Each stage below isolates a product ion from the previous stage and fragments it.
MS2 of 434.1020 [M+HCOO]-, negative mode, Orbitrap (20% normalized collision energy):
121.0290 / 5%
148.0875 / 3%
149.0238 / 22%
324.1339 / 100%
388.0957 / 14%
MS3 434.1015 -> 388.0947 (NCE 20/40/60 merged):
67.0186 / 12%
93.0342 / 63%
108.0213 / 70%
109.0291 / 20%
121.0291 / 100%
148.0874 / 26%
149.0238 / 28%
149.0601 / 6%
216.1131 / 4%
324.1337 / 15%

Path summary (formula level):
C19H20N3O7S- -(CH2O2)-> C18H18N3O5S-
Formula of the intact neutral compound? C18H19N3O5S
Structure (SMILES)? CC1Oc2ccccc2OC1C(=O)Nc1ccc2c(c1)N(C)S(=O)(=O)N2C
